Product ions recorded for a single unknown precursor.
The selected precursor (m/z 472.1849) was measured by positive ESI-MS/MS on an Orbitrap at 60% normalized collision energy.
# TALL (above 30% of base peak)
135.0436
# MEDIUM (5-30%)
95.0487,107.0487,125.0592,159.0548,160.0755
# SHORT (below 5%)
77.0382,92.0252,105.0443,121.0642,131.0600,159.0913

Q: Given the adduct [M+H]+, what is the neutral mass? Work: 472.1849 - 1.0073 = 471.1776 Da.
Mass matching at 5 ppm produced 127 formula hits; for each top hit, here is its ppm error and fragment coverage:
C20H22FN9O4 -0.5 ppm, 100%
C21H30ClN3O7 +0.8 ppm, 100%
C27H25N3O5 -3.8 ppm, 100%
Rather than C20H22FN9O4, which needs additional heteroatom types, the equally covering C27H25N3O5 is selected (-3.8 ppm, RDBE 17).
Annotated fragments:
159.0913 C10H11N2+, loss of C17H15NO5
135.0436 C8H7O2+, loss of C19H19N3O3; methylenedioxybenzyl or methoxybenzoyl
107.0487 C7H7O+, loss of C20H19N3O4
95.0487 C6H7O+, loss of C21H19N3O4
77.0382 C6H5+, loss of C21H21N3O5; phenyl
Matched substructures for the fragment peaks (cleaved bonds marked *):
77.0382 *c1ccccc1
The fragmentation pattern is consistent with c1cccc(-n2c(=O)c(N(C(=O)c3cccc(OC)c3)C(=O)c3cccc(OC)c3)c(C)n2C)c1, formula C27H25N3O5.
